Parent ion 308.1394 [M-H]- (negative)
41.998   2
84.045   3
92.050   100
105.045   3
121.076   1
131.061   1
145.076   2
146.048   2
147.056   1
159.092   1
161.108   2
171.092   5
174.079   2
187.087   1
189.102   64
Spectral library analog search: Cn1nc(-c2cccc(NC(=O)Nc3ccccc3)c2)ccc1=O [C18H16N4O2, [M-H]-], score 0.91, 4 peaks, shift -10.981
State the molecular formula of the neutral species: C18H19N3O2
Can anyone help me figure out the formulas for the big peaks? 189.102 C11H13N2O-, 171.092 C11H11N2-, 92.050 C6H6N-
Assign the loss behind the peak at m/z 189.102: C7H5NO
Assigned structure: Cc1ccc(NC(=O)Nc2ccccc2)cc1N1CCCC1=O
Instrument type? Orbitrap ID-X
CE: NCE 60
